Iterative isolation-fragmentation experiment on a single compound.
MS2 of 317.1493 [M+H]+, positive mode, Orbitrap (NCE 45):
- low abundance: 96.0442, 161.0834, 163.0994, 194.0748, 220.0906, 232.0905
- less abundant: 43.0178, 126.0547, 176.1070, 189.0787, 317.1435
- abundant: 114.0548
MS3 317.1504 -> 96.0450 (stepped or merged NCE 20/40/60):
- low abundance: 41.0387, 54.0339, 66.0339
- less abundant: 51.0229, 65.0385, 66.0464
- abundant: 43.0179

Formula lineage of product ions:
C17H21N2O4+ -(C12H15NO3)-> C5H6NO+
- MolecularFormula: C17H20N2O4
- Structure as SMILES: c1ccc2c(c1OC)N(C(=O)COCc1cc(C)on1)CCC2
